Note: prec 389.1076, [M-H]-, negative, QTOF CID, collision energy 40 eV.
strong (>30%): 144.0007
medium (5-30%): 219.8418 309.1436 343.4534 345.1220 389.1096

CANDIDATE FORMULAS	C20H20ClFN2O3 (+0.6 ppm), C16H21F6O2P (-8.9 ppm), C18H28ClO3PS (-9.4 ppm); 161 CHNOPSFCl formulas within 10 ppm
FORMULA	C20H20ClFN2O3
PRECURSOR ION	C20H19ClFN2O3-
FRAGMENTS	345.1220 C19H19ClFN2O-; 309.1436 C19H18FN2O-
NEUTRAL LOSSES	CO2 (carbon dioxide) to 345.1220
GROUPS	carboxylic acid; amide; tertiary amine; benzene ring; piperidine; aryl fluoride; aryl chloride
SMILES	O=C(O)c1ccc(CN2CCC(C(=O)Nc3ccc(F)c(Cl)c3)CC2)cc1
